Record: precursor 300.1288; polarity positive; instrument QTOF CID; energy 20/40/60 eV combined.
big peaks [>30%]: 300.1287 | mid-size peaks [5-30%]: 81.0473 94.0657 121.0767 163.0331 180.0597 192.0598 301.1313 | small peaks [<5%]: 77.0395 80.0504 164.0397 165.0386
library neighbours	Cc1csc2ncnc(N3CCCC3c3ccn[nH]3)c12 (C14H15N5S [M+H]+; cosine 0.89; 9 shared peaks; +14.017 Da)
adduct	[M+H]+
formula	C15H17N5S
rdbe	10
smiles	CCc1cc2c(N3CCCC3c3ccn[nH]3)ncnc2s1
